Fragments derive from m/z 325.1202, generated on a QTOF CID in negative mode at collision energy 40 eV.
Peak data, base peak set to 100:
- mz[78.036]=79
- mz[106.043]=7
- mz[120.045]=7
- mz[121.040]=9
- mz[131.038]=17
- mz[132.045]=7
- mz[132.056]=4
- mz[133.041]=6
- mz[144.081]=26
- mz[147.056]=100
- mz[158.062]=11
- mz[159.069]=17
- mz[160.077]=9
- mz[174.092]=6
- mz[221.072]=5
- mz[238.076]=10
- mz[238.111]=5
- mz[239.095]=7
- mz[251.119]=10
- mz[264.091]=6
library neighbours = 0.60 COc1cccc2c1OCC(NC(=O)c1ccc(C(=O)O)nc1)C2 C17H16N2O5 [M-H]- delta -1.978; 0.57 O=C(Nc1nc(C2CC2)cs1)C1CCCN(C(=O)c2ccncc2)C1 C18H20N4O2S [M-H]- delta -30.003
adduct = [M-H]-
formula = C18H18N2O4
precursor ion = C18H17N2O4-
fragments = 158.062 C10H8NO-; 147.056 C8H7N2O-; 144.081 C10H10N-; 131.038 C8H5NO-; 78.036 C5H4N-
smiles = c1c(C(=O)N2CCCCc3ccc(OC)cc32)ccnc1C(=O)O
